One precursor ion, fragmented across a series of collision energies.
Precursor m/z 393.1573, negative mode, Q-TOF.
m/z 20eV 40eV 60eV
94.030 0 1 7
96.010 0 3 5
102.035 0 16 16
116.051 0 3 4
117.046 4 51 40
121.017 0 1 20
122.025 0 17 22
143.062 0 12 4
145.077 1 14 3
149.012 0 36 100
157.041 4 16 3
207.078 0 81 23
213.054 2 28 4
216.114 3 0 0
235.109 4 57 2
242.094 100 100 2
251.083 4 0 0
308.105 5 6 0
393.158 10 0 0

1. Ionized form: [M-H]-
2. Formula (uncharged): C21H22N4O4
3. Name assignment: 2-[(4-cyanophenyl)amino]-N-{[(2,3-dihydro-1,4-benzodioxin-6-yl)carbamoyl]methyl}-N-ethylacetamide
4. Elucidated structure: CCN(CC(=O)Nc1ccc2c(c1)OCCO2)C(=O)CNc1ccc(C#N)cc1
